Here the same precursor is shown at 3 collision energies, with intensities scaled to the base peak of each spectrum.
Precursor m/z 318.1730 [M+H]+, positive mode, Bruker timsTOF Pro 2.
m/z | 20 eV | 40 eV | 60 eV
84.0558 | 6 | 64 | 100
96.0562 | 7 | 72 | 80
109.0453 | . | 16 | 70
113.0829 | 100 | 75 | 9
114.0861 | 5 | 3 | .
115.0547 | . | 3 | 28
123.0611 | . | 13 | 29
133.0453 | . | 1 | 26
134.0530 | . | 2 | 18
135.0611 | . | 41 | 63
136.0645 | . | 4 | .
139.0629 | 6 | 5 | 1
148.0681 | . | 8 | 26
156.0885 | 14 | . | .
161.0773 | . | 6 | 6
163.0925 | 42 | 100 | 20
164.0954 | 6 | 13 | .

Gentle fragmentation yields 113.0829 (C4H9N4+) as the main ion, while stronger fragmentation makes 84.0558 (C3H6N3+) the main ion.
1. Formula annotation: C16H20FN5O
2. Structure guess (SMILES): CC1CCc2c(F)cccc2C1NC(=O)NCc1ncnn1C
